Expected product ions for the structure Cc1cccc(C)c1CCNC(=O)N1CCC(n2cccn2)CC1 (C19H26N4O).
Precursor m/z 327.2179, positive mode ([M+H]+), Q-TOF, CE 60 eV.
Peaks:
intense (>30%): [67.054 [C5H7+]; 69.045 [C3H5N2+]; 81.045 [C4H5N2+]; 84.081 [C5H10N+]; 133.101 [C10H13+]]
moderate (5-30%): [65.039 [C5H5+]; 77.039 [C6H5+]; 82.029 [C4H4NO+]; 82.065 [C5H8N+]; 91.054 [C7H7+]; 105.070 [C8H9+]; 107.061 [C6H7N2+]; 110.060 [C6H8NO+]; 115.054 [C9H7+]; 116.063 [C9H8+]; 117.069 [C9H9+]; 118.077 [C9H10+]; 131.086 [C10H11+]; 178.098 [C9H12N3O+]]
CCS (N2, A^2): 171.3
